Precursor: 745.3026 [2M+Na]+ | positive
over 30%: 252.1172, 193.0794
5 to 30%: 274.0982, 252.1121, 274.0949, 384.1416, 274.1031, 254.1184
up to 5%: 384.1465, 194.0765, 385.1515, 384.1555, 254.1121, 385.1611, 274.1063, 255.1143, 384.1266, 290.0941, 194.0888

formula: C17H23N5O2S
fragments: 384.1465 C17H23N5NaO2S+; 193.0794 C10H13N2S+
smiles: CC(=O)NC1(c2nc(C)cs2)CCN(C(C)c2nc(C3CC3)no2)C1
instrument: Bruker timsTOF Pro 2
collision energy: 60 eV
ccs: 269.6
